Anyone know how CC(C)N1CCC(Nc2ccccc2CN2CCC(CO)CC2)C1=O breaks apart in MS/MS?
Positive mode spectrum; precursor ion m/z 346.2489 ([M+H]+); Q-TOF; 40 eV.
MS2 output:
72.0812/4  82.0291/17  86.0966/4  108.0808/7  109.0399/9
116.1074/5  124.0760/16  132.0811/40  134.0968/5  144.0813/48
146.0961/4  172.0784/6  189.1028/42  231.1496/100  240.1135/28
CCS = 184.1
